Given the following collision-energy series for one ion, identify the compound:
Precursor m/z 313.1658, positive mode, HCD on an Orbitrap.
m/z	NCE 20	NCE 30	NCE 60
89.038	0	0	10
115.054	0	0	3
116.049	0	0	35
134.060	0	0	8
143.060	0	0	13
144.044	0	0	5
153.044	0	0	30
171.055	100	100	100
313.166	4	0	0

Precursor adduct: [M+H]+. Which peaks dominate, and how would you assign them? 171.055 C10H7N2O+; 153.044 C10H5N2+; 143.060 C9H7N2+; 116.049 C8H6N+. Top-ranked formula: C17H20N4O2. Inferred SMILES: CC(=O)N1CCC(NC(=O)c2ccccc2-c2cn[nH]c2)CC1.
